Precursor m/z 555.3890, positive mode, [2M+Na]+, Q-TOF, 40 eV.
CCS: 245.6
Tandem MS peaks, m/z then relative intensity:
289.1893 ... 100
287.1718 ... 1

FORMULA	C15H26N2O2
PRECURSOR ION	C30H52N4NaO4+
